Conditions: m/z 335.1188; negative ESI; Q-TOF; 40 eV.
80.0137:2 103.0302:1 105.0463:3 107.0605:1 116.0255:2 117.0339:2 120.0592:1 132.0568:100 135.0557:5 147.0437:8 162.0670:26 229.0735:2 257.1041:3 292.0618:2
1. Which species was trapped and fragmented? [M-H]-
2. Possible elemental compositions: C9H19F3N4O6 (+1.2 ppm), C15H20N4O3S (+1.4 ppm), C12H18F6N2O2 (-3.5 ppm), C11H19F2N6O2P (-4.3 ppm), C13H17FN8S (-6.0 ppm); 64 CHNOPSFCl formulas within 10 ppm
3. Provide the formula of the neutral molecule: C15H20N4O3S
4. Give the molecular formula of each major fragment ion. 257.1041 C13H13N4O2-, 162.0670 C8H8N3O-, 132.0568 C7H6N3-
5. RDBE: 8
6. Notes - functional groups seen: amide; methoxy; pyridine; pyrazole
7. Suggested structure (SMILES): COc1c(C(=O)NCC2(S(C)=O)CCC2)cnc2c1cnn2C
